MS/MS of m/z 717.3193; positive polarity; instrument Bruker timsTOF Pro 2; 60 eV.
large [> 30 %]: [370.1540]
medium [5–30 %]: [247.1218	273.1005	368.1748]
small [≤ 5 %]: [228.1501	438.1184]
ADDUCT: [2M+Na]+
NEUTRAL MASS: 347.1645
FORMULA: C18H22FN3O3
FRAGMENTS: 370.1540 C18H22FN3NaO3+; 247.1218 C12H17FN2NaO+
SMILES: c1(F)ccccc1C(C)(C)CNC(=O)CNC(=O)NCc1ccco1
